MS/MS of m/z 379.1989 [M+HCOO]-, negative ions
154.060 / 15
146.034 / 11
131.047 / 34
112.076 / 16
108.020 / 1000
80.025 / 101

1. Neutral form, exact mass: 334.2005
2. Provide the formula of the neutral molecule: C17H26N4O3
3. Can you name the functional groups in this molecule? ester; amide; piperidine; imidazole
4. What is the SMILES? CCOC(=O)c1ncn(C2CCN(C(=O)C3CC3CC)CC2)c1N
5. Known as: rac-ethyl 5-amino-1-{1-[(1R,2R)-2-ethylcyclopropanecarbonyl]piperidin-4-yl}-1H-imidazole-4-carboxylate
6. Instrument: Bruker timsTOF Pro 2
7. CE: 60 eV
8. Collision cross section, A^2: 202.4
